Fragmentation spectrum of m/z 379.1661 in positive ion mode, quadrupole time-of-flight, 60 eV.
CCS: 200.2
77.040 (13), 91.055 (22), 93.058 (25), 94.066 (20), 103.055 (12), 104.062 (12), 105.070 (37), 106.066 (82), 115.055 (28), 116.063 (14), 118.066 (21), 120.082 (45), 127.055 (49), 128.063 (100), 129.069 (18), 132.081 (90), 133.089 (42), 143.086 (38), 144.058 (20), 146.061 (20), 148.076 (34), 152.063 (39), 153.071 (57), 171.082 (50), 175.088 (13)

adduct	[M+H]+
formula	C22H22N2O4
fragments	132.081 C9H10N+, 128.063 C10H8+, 106.066 C7H8N+
name	methyl N-({4-[2-(naphthalen-1-yloxy)propanamido]phenyl}methyl)carbamate
smiles	COC(=O)NCc1ccc(NC(=O)C(C)Oc2cccc3ccccc23)cc1
